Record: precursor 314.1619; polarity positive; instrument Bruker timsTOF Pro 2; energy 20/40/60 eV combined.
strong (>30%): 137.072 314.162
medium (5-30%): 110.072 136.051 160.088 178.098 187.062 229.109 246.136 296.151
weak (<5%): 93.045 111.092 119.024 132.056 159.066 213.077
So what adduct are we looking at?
[M+H]+
Formula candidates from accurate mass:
C16H19N5O2 (+2.4 ppm), C12H24FNO7 (+3.0 ppm), C15H24ClN3O2 (-3.5 ppm), C11H20ClN9 (+5.1 ppm); 28 CHNOPSFCl formulas within 10 ppm
Assigned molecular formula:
C16H19N5O2
Annotated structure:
O=C(Nc1ccc(NC(=O)C2CC2)nc1)c1cc(C(C)C)[nH]n1
